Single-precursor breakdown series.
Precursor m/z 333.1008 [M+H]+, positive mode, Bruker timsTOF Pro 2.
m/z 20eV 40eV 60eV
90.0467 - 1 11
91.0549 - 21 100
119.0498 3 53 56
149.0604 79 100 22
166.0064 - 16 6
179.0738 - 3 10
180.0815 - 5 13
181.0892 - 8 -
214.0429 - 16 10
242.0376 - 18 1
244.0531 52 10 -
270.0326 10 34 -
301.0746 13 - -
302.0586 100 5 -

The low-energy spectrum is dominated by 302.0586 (C16H13ClNO3+), the high-energy spectrum by 91.0549 (C7H7+).
Question: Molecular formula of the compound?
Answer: C17H17ClN2O3
Question: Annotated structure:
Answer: CNC(=O)c1cc(Cl)ccc1NCc1cccc(C(=O)OC)c1
